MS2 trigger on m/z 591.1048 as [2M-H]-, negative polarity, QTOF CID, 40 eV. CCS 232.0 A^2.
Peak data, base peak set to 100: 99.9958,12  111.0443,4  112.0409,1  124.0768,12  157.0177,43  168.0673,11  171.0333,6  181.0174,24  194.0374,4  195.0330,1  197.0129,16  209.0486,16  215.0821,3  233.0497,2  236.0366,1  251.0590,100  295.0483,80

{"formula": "C13H13ClN2O4", "smiles": "Cc1oc(CN(C)C(=O)c2cc(Cl)c[nH]2)cc1C(=O)O"}
